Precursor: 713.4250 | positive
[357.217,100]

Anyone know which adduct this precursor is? [2M+H]+
Give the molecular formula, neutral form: C21H28N2O3
Major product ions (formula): 357.217 C21H29N2O3+
MS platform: Bruker timsTOF Pro 2
Collision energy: 20 eV
Collision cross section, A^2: 269.1
